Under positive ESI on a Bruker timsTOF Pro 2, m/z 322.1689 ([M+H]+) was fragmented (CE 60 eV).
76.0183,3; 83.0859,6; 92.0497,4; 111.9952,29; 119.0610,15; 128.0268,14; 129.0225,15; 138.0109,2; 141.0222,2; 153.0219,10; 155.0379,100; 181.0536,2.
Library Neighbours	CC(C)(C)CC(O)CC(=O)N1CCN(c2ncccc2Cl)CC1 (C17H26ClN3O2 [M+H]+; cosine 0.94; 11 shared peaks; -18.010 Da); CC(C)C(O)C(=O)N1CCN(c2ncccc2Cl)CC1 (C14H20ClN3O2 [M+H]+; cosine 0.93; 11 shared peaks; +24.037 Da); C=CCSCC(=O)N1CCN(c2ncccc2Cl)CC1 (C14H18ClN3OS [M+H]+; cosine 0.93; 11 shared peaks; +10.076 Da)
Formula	C17H24ClN3O
Fragments	155.0379 C7H8ClN2+, 153.0219 C7H6ClN2+, 129.0225 C5H6ClN2+, 119.0610 C7H7N2+, 111.9952 C5H3ClN+, 92.0497 C6H6N+, 83.0859 C6H11+
Smiles	C(C)(C)(CC(=O)N1CCN(c2ncccc2Cl)CC1)C1CC1
Name	1-[4-(3-chloropyridin-2-yl)piperazin-1-yl]-3-cyclopropyl-3-methylbutan-1-one
